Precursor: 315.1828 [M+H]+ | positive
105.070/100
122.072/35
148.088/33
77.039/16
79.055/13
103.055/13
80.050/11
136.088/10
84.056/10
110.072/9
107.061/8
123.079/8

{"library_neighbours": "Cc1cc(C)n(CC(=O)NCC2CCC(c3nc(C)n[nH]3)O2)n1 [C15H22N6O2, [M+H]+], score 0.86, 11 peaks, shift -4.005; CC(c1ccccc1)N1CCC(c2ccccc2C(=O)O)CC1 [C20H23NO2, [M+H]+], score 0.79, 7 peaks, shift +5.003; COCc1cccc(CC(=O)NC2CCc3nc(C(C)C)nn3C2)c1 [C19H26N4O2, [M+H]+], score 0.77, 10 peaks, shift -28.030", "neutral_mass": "314.1743", "formula": "C17H22N4O2", "fragments": "148.088 C8H10N3+, 122.072 C6H8N3+, 105.070 C8H9+", "smiles": "Cc1n[nH]c(C2CCC(CNC(=O)Cc3ccccc3C)O2)n1", "instrument": "Bruker timsTOF Pro 2", "collision_energy": "60 eV", "ccs": "176.3"}
